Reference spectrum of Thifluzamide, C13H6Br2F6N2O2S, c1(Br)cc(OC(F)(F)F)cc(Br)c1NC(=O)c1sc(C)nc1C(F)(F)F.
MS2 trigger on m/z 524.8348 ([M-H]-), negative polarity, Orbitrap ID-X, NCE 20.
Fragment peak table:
S [over 30%]	78.9187 [Br-], 165.9943 [C5H3F3NS-]
M [5 to 30%]	291.8409 [C7HBr2FNO-], 357.8318 [C8HBr2F3NO2-], 524.8332 [C13H5Br2F6N2O2S-]
W [up to 5%]	124.9678
